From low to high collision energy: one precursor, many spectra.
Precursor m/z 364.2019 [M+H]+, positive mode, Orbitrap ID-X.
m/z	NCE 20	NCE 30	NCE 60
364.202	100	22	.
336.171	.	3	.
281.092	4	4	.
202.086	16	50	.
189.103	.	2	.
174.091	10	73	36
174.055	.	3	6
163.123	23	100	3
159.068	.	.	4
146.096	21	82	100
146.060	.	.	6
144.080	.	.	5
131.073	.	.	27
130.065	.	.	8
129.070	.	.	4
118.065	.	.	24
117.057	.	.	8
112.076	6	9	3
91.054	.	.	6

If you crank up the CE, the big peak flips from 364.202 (C22H26N3O2+) to 146.096 (C10H12N+).
Main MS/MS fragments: 202.086 C12H12NO2+, 174.091 C11H12NO+, 163.123 C10H15N2+, 146.096 C10H12N+, 131.073 C9H9N+, 118.065 C8H8N+
Based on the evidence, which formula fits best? C22H25N3O2
What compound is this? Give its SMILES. CCOc1cccc2[nH]cc(CC(=O)NCC3(c4ccccn4)CCC3)c12
